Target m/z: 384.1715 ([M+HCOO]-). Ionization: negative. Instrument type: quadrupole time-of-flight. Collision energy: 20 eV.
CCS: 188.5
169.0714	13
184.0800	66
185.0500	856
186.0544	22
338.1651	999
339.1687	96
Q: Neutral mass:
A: 339.1729
Q: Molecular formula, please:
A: C15H25N5O2S
Q: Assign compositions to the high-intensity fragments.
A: 338.1651 C15H24N5O2S-, 185.0500 C6H9N4OS-, 184.0800 C9H14NOS-
Q: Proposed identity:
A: N-cyclohexyl-2-{[1-(oxan-4-yl)-1H-1,2,3,4-tetrazol-5-yl]sulfanyl}propanamide
Q: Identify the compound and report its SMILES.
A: CC(Sc1nnnn1C1CCOCC1)C(=O)NC1CCCCC1
